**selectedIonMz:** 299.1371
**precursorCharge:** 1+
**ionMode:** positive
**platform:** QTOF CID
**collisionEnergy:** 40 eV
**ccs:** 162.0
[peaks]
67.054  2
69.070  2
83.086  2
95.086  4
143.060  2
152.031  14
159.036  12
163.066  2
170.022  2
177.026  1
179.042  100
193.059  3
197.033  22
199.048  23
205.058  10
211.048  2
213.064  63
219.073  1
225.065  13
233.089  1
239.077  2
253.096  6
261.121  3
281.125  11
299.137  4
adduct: [M+H]+
neutral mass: 298.1293
precursor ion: C15H18F3N2O+
fragments: 281.125 C15H16F3N2+; 225.065 C11H8F3N2+; 213.064 C10H8F3N2+; 199.048 C9H6F3N2+; 197.033 C9H4F3N2+; 179.042 C9H5F2N2+; 159.036 C9H4FN2+; 152.031 C8H4F2N+
neutral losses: H2O (water) to 281.125
formula: C15H17F3N2O
rdbe: 7
groups: alcohol; aniline nitrogen; nitrile; benzene ring; piperidine; trifluoromethyl
smiles: CC1(CO)CCN(c2cc(C#N)ccc2C(F)(F)F)CC1
name: 3-[4-(hydroxymethyl)-4-methylpiperidin-1-yl]-4-(trifluoromethyl)benzonitrile
